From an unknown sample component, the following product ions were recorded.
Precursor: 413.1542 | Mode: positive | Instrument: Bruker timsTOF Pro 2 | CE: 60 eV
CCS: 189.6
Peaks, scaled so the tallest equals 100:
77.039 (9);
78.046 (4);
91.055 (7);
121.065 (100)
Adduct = [M+H]+
Fragments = 121.065 C8H9O+, 91.055 C7H7+, 78.046 C6H6+, 77.039 C6H5+
Formula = C22H24N2O4S
Rdbe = 12
Smiles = COc1ccc(CN(Cc2ncc(-c3ccccc3)o2)C2CCS(=O)(=O)C2)cc1
